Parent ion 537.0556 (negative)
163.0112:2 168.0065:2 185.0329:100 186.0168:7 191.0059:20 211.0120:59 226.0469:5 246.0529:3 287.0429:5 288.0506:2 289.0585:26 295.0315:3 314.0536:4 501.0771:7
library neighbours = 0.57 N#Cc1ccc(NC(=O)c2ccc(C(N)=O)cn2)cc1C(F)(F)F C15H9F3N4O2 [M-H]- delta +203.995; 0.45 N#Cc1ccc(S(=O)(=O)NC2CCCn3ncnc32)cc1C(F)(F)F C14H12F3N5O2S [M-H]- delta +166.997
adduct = [M+Cl]-
candidate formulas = C24H12F6N4O2 (-0.5 ppm), C30H10F4N4 (+4.1 ppm), C15H20FN10O3PS2 (-4.2 ppm), C14H16ClF5N10OS (+4.8 ppm); 286 CHNOPSFCl formulas within 5 ppm
formula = C24H12F6N4O2
smiles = c1cc(C#N)c(C(F)(F)F)cc1NC(=O)c1cccc(C(=O)Nc2ccc(C#N)c(C(F)(F)F)c2)c1
name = DJ-V-159
instrument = Orbitrap ID-X
collision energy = 60% (normalized)
